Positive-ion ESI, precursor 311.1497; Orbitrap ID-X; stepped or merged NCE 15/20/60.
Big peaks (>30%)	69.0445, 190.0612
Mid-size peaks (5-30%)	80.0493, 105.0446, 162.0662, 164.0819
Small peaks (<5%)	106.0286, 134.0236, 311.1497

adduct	[M+H]+
formula	C17H18N4O2
smiles	Cc1cc(C)cc(NC(=O)c2cccn2Cc2noc(C)n2)c1
